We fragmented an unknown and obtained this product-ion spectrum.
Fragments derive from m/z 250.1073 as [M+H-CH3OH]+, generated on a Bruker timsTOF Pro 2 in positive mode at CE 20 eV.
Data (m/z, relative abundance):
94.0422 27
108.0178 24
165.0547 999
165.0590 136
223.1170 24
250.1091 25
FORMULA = C14H19NO5
SMILES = COC(=O)C(C)(C)NC(=O)c1cc(OC)ccc1OC
